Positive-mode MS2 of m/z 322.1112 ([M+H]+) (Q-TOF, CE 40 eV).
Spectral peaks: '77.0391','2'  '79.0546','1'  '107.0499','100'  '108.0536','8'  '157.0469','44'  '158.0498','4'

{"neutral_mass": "321.1037", "formula": "C14H13F2N5O2", "rdbe": "10", "smiles": "CN(Cc1ccc(OC(F)F)cc1)c1nc(=O)c2cn[nH]c2[nH]1"}
